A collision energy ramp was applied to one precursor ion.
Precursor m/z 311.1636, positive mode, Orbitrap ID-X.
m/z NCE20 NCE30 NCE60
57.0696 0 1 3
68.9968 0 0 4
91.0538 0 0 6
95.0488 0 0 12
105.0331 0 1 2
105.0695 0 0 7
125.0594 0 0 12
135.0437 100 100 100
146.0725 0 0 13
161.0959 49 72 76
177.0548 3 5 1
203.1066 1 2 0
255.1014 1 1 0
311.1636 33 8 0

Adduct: [M+H]+
Fragments: 161.0959 C11H13O+; 146.0725 C10H10O+; 135.0437 C8H7O2+; 95.0488 C6H7O+
Formula: C20H22O3
Name: Avobenzone
Smiles: c1cc(OC)ccc1C(=O)CC(=O)c1ccc(C(C)(C)C)cc1
